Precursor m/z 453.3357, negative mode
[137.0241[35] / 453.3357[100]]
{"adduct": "[M-H]-", "neutral_mass": "454.3447", "formula": "C30H46O3", "class": "Triterpenoids", "smiles": "C=C(C)C1CCC2(C(=O)O)CCC3(C)C(CCC4C5(C)CCC(=O)C(C)(C)C5CCC43C)C12", "name": "Betulonic acid", "reported_from": "Viscum coloratum, Monteverdia cuzcoina, Maytenus boaria, Ficus microcarpa and others", "instrument": "Orbitrap ID-X", "collision_energy": "60% (normalized)"}
